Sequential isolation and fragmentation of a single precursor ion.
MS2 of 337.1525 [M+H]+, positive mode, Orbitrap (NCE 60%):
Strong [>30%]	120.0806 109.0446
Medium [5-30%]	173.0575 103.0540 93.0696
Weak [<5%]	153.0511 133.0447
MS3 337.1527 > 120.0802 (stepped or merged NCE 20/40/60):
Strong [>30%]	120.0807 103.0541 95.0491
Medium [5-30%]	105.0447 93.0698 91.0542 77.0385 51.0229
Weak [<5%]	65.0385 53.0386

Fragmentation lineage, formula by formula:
C18H20F3N2O+ -(C10H10F3NO)-> C8H10N+
- Formula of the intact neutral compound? C18H19F3N2O
- Structure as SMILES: NC(CNC(=O)CC(c1ccccc1)C(F)(F)F)c1ccccc1
